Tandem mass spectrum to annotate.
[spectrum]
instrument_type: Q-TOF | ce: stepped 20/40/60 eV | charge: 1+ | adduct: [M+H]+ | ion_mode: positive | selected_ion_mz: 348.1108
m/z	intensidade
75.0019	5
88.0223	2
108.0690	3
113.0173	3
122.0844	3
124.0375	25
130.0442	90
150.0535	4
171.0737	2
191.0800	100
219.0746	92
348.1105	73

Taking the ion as [M+H]+, the neutral mass is 348.1108 - 1.0073 = 347.1035 Da.
Considering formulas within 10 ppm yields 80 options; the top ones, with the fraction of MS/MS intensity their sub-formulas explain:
C10H17F4N5O2S -1.1 ppm, 100%
C13H16F3N5OS +2.2 ppm, 100%
C11H21F3N3O2PS -2.6 ppm, 100%
C13H19F2N5S2 -4.2 ppm, 100%
C15H17N5O3S -4.9 ppm, 100%
Coverage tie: C13H16F3N5OS and C13H19F2N5S2. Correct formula C13H16F3N5OS, mass error +2.2 ppm, RDBE 7.
Product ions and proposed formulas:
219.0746 C9H10F3N2O+, loss of C4H7N3S
191.0800 C8H10F3N2+, loss of C5H7N3OS
113.0173 C4H5N2S+, loss of C9H12F3N3O
Confirmed: CCc1nnc(NC(=O)Cc2c(C)nn(CC(F)(F)F)c2C)s1 (C13H16F3N5OS).
